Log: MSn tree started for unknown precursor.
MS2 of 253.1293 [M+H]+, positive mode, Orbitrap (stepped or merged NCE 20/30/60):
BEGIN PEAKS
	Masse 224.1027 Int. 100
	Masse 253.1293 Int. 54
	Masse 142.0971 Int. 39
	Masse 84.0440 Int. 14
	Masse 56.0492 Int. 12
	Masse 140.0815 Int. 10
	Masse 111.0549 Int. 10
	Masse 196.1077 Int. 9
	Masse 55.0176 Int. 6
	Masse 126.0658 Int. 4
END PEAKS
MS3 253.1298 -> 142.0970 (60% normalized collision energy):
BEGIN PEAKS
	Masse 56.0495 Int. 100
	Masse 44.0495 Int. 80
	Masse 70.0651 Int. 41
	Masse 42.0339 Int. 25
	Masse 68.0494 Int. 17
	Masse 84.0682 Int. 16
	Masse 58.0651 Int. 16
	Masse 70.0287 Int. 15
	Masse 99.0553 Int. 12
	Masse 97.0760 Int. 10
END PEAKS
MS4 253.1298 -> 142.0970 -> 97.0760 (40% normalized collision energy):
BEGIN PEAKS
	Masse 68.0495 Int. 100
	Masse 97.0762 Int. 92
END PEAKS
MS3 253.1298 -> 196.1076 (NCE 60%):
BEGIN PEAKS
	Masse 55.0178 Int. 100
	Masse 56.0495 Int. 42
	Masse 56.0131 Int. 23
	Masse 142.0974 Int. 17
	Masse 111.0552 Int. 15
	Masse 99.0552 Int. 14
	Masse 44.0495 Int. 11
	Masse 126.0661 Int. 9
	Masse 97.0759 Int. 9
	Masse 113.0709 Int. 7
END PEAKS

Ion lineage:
C11H17N4O3+ -(C5H5NO2)-> C6H12N3O+ -(CH3NO)-> C5H9N2+
C11H17N4O3+ -(C2H3NO)-> C9H14N3O2+
Q: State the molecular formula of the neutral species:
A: C11H16N4O3
Q: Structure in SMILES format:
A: O=C1CC(C(=O)N2CCN3C(=O)NCC3C2)CN1
